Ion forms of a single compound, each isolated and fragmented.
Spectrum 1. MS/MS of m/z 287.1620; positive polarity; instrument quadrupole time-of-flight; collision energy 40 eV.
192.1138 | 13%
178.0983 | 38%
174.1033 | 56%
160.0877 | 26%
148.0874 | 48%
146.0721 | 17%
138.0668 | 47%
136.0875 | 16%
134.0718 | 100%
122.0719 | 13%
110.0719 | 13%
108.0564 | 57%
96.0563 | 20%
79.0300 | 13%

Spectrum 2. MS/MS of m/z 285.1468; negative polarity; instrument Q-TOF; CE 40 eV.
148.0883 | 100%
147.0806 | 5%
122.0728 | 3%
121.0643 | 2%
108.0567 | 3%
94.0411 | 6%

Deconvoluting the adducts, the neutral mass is 286.1547 from 287.1620 as [M+H]+; 286.1541 from 285.1468 as [M-H]-.
{"formula": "C14H18N6O", "fragments": "from the [M-H]- precursor, 148.0883 C8H10N3-, 122.0728 C6H8N3-, 94.0411 C4H4N3-", "smiles": "c1cnc(NCC2CCC(c3nc(C4CC4)n[nH]3)O2)nc1", "name": "N-{[(2R,5S)-5-(3-cyclopropyl-1H-1,2,4-triazol-5-yl)oxolan-2-yl]methyl}pyrimidin-2-amine"}
